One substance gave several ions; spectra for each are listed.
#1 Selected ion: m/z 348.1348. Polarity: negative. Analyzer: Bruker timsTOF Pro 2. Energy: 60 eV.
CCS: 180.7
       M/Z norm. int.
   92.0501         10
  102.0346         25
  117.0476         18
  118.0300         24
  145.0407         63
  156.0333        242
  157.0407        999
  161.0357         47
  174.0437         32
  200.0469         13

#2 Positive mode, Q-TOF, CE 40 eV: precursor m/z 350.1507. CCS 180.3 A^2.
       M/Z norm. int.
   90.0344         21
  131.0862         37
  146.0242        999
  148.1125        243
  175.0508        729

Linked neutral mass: 349.1421 from 348.1348 as [M-H]-, 349.1434 from 350.1507 as [M+H]+
Which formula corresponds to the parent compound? C20H19N3O3. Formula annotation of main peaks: from the [M+H]+ precursor, 175.0508 C9H7N2O2+; 148.1125 C10H14N+; 146.0242 C8H4NO2+; 131.0862 C10H11+. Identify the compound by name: 3-[2-(3-methyl-1,2,3,4-tetrahydroisoquinolin-2-yl)-2-oxoethyl]-1,2,3,4-tetrahydroquinazoline-2,4-dione. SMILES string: C(C(=O)N1Cc2ccccc2CC1C)n1c(=O)[nH]c2ccccc2c1=O.
